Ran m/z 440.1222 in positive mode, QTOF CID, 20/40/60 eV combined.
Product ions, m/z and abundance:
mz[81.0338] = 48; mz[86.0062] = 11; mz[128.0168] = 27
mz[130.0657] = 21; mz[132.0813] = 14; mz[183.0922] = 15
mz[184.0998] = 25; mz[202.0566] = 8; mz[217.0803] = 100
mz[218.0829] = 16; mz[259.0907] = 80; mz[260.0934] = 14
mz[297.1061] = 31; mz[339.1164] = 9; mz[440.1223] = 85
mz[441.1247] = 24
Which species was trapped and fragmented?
[M+H]+
What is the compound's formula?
C21H21N5O2S2
Putative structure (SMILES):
CCc1ccccc1N(C(C)=O)c1nc(CSc2nncn2Cc2ccco2)cs1
